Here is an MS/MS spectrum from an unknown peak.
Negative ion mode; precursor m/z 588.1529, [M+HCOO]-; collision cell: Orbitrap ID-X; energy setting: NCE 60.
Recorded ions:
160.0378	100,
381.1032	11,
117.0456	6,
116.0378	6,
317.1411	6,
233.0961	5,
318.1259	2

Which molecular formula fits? C26H24F3N5O3S. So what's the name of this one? PTUPB. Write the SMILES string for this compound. C(CCc1cc(-c2ccccc2)n(-c2ccc(S(N)(=O)=O)cc2)n1)NC(=O)Nc1ccc(C(F)(F)F)cc1.
